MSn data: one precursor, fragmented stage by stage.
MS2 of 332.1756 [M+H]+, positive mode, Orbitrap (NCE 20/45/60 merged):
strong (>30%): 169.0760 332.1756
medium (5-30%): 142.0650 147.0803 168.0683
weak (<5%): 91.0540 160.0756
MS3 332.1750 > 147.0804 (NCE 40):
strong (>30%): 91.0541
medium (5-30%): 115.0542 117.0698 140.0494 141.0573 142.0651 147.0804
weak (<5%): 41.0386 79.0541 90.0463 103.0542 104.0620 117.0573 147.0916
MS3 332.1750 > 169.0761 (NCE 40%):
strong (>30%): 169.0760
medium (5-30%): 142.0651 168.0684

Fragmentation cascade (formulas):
C21H22N3O+ -(C11H11N3)-> C10H11O+
C21H22N3O+ -(C10H13NO)-> C11H9N2+
{"formula": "C21H21N3O", "smiles": "CCCc1ccc(C(=O)NCc2cccnc2-c2ccncc2)cc1"}
